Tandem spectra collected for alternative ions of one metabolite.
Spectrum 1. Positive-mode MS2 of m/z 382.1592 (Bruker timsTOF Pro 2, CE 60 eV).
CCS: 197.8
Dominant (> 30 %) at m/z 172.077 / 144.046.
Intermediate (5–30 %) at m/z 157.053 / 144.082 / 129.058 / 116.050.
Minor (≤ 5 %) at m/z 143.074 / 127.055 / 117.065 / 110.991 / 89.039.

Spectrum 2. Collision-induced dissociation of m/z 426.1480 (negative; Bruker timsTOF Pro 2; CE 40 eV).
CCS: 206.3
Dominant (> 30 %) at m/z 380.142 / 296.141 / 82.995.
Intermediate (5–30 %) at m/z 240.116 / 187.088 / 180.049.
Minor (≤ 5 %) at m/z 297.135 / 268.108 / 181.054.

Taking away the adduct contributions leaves 381.1519 from 382.1592 as [M+H]+; 381.1498 from 426.1480 as [M+HCOO]-.
Question: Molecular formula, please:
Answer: C21H23N3O2S
Question: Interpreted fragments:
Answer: from the [M+HCOO]- precursor, 380.142 C21H22N3O2S-; 296.141 C17H18N3O2-; 240.116 C14H14N3O-; 187.088 C11H11N2O-; 82.995 C4H3S-
Question: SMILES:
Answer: CCn1cc(C(=O)N2CCC(NC(=O)c3ccsc3)CC2)c2ccccc21
